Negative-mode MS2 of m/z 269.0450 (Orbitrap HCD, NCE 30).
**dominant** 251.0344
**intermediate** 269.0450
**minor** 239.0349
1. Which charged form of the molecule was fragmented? [M-H]-
2. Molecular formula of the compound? C15H10O5
3. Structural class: Anthraquinones
4. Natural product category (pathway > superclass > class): Polyketides / Polycyclic aromatic polyketides / Anthraquinones and anthrones
5. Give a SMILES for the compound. O=C1c2ccccc2C(=O)c2c1cc(O)c(CO)c2O
6. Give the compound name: Lucidin
